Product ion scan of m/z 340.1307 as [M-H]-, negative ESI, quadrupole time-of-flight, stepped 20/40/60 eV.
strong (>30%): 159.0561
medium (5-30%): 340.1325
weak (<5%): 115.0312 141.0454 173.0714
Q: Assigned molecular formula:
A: C18H19N3O4
Q: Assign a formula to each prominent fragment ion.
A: 159.0561 C9H7N2O-, 141.0454 C9H5N2-
Q: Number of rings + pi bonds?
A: 11
Q: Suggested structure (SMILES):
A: COC(=O)c1oc(CN(C)Cc2nc3ccccc3c(=O)[nH]2)cc1C
